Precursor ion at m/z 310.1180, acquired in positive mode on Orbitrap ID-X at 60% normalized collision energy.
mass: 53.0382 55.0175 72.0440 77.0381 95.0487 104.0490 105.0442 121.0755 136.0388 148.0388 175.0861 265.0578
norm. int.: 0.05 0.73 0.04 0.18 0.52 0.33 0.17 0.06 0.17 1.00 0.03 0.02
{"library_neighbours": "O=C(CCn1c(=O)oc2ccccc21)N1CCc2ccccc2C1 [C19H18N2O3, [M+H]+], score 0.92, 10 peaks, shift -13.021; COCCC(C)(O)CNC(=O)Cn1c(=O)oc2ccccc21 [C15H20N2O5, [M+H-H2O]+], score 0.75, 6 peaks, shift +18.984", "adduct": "[M+H]+", "candidate_formulas": "C15H17F2N3S (-1.3 ppm), C11H16N7O2P (+1.3 ppm), C17H15N3O3 (-2.0 ppm), C10H12FN9O2 (+3.0 ppm), C10H20F4NO3P (-3.1 ppm); 21 CHNOPSFCl formulas within 5 ppm", "formula": "C17H15N3O3", "smiles": "O=C(CCn1c(=O)oc2ccccc21)NN=Cc1ccccc1"}
